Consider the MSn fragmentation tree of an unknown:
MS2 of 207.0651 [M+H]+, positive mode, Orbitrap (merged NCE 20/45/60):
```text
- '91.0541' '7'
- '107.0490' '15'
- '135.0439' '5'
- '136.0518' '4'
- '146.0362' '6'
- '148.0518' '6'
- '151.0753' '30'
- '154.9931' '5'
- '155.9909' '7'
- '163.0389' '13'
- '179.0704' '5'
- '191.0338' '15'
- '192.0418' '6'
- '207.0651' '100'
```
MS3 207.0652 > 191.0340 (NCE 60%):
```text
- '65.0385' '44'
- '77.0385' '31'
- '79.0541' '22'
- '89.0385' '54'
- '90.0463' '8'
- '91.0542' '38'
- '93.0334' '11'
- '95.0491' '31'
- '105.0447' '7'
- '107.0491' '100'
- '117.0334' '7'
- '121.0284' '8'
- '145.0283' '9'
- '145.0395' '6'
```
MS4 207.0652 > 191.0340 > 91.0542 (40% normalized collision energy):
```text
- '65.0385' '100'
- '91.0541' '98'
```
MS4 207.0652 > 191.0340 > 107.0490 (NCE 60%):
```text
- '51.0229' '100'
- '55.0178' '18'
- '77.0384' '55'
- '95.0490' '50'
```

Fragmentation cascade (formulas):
C11H11O4+ -(CH4)-> C10H7O4+
Formula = C11H10O4
Np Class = Shikimates and Phenylpropanoids; Coumarins
Name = Scoparone
Smiles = COc1cc2ccc(=O)oc2cc1OC
Reported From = Artemisia capillaris, Artemisia scoparia, Zanthoxylum nitidum, Citrus reticulata and 72 more
